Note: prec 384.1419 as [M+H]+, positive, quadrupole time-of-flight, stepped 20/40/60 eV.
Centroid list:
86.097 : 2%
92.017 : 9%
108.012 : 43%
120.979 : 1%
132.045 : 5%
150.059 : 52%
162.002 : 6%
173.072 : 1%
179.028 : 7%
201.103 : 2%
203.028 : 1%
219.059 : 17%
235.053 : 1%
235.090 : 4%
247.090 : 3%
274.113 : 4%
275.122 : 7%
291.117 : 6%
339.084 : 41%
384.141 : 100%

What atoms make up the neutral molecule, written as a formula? C17H25N3O3S2
Key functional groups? sulfonamide; thioether; benzene ring; pyrimidine
Propose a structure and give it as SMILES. c1ccc2nc(SCCCS(=O)(=O)N(C)C)n(CCCC)c(=O)c2c1
